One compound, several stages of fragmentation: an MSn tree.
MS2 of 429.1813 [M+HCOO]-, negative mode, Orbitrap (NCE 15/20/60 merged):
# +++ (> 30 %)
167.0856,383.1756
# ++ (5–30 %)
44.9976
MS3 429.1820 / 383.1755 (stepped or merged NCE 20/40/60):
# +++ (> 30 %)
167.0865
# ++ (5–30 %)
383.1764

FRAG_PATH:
C26H25N2O4-, minus CH2O2 gives C25H23N2O2-
{"formula": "C25H24N2O2", "smiles": "CC(=O)N1CCCc2cc(NC(=O)Cc3ccc(-c4ccccc4)cc3)ccc21"}
